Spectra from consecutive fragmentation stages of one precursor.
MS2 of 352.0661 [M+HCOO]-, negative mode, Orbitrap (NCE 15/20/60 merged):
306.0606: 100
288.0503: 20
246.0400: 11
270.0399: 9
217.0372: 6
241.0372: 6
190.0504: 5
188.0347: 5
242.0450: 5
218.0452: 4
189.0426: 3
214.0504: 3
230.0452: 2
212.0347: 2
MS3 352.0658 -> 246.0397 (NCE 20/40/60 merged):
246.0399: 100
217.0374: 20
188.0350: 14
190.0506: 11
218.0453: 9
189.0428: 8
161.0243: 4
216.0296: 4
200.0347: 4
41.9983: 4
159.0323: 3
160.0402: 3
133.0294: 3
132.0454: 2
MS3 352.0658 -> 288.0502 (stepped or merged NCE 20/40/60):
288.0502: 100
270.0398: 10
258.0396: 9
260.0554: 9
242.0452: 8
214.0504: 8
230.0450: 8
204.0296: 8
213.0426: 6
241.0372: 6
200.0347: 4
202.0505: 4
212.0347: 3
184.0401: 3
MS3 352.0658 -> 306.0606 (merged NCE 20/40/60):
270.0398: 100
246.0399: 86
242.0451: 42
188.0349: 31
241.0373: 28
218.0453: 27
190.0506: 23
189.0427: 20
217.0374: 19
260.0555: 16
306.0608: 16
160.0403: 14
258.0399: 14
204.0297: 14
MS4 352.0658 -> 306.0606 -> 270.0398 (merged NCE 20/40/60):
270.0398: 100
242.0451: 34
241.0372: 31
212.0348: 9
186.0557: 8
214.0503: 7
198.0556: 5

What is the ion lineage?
C15H14NO9- -(C3H6O4)-> C12H8NO5-
C15H14NO9- -(CH4O3)-> C14H10NO6-
C15H14NO9- -(CH2O2)-> C14H12NO7- -(H4O2)-> C14H8NO5-
{"formula": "C14H13NO7", "class": "Organoheterocyclic compounds > Quinolines and derivatives > Benzoquinolines", "smiles": "O=C1NC2C(=CC(O)C(O)C2O)c2cc3c(c(O)c21)OCO3", "name": "Narciclasine", "main_family": "Amaryllidaceae"}
